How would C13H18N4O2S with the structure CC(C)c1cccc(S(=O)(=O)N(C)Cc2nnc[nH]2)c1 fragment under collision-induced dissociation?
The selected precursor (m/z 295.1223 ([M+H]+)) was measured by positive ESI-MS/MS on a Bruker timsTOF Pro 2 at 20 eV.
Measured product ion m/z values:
STRONG: [295.123 [C13H19N4O2S+]]
MEDIUM: [111.067 [C4H7N4+], 119.086 [C9H11+], 175.029, 183.048 [C9H11O2S+], 214.090 [C10H16NO2S+], 264.081 [C12H14N3O2S+]]
WEAK: [82.040 [C3H4N3+], 200.119, 226.089 [C11H16NO2S+], 252.081, 253.077 [C10H13N4O2S+]]
